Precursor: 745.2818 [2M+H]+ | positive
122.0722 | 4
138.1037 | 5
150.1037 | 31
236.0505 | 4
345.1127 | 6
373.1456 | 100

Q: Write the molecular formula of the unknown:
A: C17H20N6O2S
Q: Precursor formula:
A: C34H41N12O4S2+
Q: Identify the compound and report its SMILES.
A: Cn1c(CNc2ncnc3ccc(S(C)(=O)=O)cc23)nnc1C1CCC1
Q: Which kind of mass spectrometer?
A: Bruker timsTOF Pro 2
Q: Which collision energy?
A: 60 eV
Q: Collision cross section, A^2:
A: 249.7
